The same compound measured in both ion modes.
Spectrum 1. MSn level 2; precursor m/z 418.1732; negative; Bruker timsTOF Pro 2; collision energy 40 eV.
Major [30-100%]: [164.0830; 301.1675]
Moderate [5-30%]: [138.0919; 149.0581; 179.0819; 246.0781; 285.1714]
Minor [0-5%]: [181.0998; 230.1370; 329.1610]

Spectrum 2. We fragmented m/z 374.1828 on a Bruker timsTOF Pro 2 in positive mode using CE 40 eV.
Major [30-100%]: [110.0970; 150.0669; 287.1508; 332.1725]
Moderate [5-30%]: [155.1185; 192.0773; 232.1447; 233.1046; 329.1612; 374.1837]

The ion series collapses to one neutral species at 373.1750 from 418.1732 as [M+HCOO]-, 373.1755 from 374.1828 as [M+H]+.
{"formula": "C18H23N5O4", "fragments": "from the [M+H]+ precursor, 332.1725 C16H22N5O3+; 329.1612 C17H21N4O3+; 287.1508 C15H19N4O2+; 150.0669 C7H8N3O+; 110.0970 C7H12N+", "smiles": "c1(N(C)C(C)=O)ccc(NC(=O)N2CC(=O)NC(=O)C23CCCCC3)cn1", "name": "N-[6-(N-methylacetamido)pyridin-3-yl]-3,5-dioxo-1,4-diazaspiro[5.5]undecane-1-carboxamide"}
